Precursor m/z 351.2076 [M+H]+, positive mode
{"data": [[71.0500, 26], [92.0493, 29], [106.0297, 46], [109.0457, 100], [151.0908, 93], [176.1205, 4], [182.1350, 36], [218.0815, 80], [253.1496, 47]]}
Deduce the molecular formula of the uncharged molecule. C19H27FN2O3. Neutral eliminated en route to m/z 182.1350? C8H11NO3. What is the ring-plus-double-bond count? 7. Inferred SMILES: Fc1ccc(C(C(C)C)N(C)C(=O)CN2CCCCC(O)C2=O)cc1. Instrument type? Bruker timsTOF Pro 2. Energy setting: 40 eV. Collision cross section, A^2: 194.6.
